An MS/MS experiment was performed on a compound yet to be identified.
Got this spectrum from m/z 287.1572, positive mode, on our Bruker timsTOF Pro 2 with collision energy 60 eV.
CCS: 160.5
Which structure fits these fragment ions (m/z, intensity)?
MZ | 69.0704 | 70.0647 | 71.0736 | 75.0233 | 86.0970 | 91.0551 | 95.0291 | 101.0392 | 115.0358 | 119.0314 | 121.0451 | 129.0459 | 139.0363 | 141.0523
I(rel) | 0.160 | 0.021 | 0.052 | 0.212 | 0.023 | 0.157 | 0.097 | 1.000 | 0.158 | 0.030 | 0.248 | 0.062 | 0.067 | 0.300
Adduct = [M+H]+
Formula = C14H20F2N2O2
Smiles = c1(F)cccc(CCNC(=O)NC(CO)C(C)C)c1F
